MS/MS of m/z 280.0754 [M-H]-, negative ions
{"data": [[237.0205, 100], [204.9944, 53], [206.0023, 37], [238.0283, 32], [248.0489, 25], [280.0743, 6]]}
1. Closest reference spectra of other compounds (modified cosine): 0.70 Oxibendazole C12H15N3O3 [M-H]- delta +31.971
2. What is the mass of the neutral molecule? 281.0834
3. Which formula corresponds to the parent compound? C12H15N3O3S
4. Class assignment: Organoheterocyclic compounds / Benzimidazoles
5. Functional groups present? methoxy, carbamate, benzene ring, imidazole
6. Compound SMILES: CCC[S+]([O-])c1ccc2nc(NC(=O)OC)[nH]c2c1
7. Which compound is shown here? Ricobendazole
8. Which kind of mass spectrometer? Orbitrap ID-X
9. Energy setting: NCE 20%
